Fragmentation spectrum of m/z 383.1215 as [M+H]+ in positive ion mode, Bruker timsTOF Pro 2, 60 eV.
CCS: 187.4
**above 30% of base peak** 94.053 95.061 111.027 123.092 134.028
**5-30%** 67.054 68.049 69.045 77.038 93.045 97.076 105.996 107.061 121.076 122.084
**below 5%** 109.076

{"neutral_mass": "382.1133", "precursor_ion": "C16H23N4O3S2+", "fragments": "134.028 C4H8NO2S+, 123.092 C7H11N2+, 121.076 C7H9N2+, 111.027 C6H7S+, 105.996 C2H4NO2S+, 95.061 C5H7N2+, 94.053 C5H6N2+, 93.045 C5H5N2+", "formula": "C16H22N4O3S2", "groups": "sulfone, urea, thiophene, pyrazole", "smiles": "CCn1cc(C2CS(=O)(=O)CCN2C(=O)NCCc2ccsc2)cn1", "name": "3-(1-ethyl-1H-pyrazol-4-yl)-1,1-dioxo-N-[2-(thiophen-3-yl)ethyl]-1lambda6-thiomorpholine-4-carboxamide"}
